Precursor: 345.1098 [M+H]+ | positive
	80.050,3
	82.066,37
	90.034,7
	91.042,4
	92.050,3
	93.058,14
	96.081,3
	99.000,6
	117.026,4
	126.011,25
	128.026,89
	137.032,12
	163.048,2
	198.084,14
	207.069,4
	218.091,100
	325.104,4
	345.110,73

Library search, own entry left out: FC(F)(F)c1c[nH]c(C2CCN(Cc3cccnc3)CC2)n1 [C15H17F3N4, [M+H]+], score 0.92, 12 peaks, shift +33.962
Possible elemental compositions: C15H21O7P (+0.1 ppm), C11H18F2N2O8 (-1.7 ppm), C15H16ClF3N4 (+2.8 ppm), C16H22FO3PS (+4.0 ppm); 91 CHNOPSFCl formulas within 10 ppm
What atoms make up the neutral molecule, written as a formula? C15H16ClF3N4
Neutral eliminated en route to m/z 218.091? C6H6ClN
Output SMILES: FC(F)(F)c1cnc(C2CCN(Cc3cncc(Cl)c3)CC2)[nH]1
Instrument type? Bruker timsTOF Pro 2
CE: 20/40/60 eV combined
CCS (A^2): 173.8
